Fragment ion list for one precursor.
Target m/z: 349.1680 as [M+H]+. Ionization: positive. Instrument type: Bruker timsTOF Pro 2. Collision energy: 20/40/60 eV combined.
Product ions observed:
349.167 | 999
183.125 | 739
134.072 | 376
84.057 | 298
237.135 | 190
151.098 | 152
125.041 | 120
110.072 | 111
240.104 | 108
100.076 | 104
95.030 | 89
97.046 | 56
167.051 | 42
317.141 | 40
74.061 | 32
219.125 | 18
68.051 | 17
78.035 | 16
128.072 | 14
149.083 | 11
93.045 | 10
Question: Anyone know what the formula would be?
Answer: C17H21FN4O3
Question: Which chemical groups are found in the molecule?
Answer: amide, methoxy, benzene ring, pyrrolidine, aryl fluoride
Question: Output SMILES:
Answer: COC1CC(c2nc(C)n[nH]2)N(C(=O)CCOc2ccc(F)cc2)C1
